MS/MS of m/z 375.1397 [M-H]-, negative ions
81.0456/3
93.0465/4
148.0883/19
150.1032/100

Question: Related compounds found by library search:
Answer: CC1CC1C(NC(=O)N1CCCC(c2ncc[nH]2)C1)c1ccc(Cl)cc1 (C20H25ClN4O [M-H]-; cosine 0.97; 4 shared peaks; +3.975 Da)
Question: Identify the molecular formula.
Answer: C19H22ClFN4O
Question: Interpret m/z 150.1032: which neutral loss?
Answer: C11H9ClFNO
Question: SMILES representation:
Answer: O=C(NCC1(c2ccc(F)cc2Cl)CC1)N1CCCC(c2ncc[nH]2)C1
Question: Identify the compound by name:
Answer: N-{[1-(2-chloro-4-fluorophenyl)cyclopropyl]methyl}-3-(1H-imidazol-2-yl)piperidine-1-carboxamide
Question: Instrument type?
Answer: Bruker timsTOF Pro 2
Question: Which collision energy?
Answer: 60 eV
Question: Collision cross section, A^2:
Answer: 178.8
